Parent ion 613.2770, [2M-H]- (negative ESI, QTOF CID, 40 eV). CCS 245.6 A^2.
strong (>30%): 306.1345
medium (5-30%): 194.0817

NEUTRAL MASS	307.1420
FRAGMENTS	306.1345 C16H20NO5-, 194.0817 C10H12NO3-
FORMULA	C16H21NO5
SMILES	c1(OC)cc(C(=O)NC(CC(=O)O)C2CC2)cc(OC)c1C
